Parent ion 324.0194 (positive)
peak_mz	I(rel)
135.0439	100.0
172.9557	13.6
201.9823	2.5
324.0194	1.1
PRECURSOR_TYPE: [M+H]+
What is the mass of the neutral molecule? 323.0116
Which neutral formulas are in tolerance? C6H13Cl2FN5O3P (+1.3 ppm), C15H11Cl2NO3 (+1.6 ppm), C8H4F3N5O6 (+2.3 ppm); 43 CHNOPSFCl formulas within 5 ppm
What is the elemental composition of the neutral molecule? C15H11Cl2NO3
Major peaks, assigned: 172.9557 C7H3Cl2O+, 135.0439 C8H7O2+
Inferred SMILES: O=C(NCc1ccc2c(c1)OCO2)c1c(Cl)cccc1Cl
Identify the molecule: Alda-1
Instrument: Orbitrap ID-X
Which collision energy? 15% (normalized)
